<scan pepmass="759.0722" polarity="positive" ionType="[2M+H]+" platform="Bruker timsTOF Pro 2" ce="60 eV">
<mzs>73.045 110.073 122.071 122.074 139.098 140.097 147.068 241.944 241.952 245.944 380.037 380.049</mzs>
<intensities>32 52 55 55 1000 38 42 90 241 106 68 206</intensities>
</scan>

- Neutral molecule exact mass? 379.0328
- Annotate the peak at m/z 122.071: C6H8N3+
- Write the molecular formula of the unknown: C15H14ClN5OS2
- rdbe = 11
- Write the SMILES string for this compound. O=C(Cc1csc(-c2ccc(Cl)s2)n1)NCc1nncn1C1CC1
